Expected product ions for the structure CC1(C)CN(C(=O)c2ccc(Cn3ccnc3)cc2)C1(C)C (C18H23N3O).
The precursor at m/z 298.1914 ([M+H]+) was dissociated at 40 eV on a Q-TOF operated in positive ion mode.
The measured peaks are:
90.047 18 C7H6+
105.071 9
106.067 7 C7H8N+
118.042 100
118.065 13 C8H8N+
146.061 39 C9H8NO+
146.097 5 C10H12N+
185.072 12 C11H9N2O+
CCS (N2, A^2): 187.1
